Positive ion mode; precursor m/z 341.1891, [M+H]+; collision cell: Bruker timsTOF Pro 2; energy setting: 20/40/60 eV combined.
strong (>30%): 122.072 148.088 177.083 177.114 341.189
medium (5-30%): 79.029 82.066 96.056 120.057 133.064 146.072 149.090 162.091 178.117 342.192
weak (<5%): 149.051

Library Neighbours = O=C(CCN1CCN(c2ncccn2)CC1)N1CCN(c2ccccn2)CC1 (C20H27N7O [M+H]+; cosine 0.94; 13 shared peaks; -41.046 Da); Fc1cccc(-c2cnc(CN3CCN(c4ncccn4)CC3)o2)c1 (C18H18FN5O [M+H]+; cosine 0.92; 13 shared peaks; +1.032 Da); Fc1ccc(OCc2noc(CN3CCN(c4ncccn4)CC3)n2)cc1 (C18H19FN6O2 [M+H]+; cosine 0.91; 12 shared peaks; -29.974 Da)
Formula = C18H21FN6
Fragments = 177.114 C9H13N4+; 177.083 C10H10FN2+; 162.091 C8H10N4+; 148.088 C8H10N3+; 122.072 C6H8N3+
Rdbe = 11
Smiles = C1CN(Cc2nc3cc(F)ccc3n2CC)CCN1c1ncccn1
